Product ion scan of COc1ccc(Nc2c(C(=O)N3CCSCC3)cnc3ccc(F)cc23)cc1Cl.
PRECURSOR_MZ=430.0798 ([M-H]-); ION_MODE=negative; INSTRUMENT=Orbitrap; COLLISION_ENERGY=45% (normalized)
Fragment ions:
+++ >30% at m/z 167.0144 355.0540 356.0618 415.0580.
++ 5-30% at m/z 140.0036 140.9988 213.0472 370.0776.
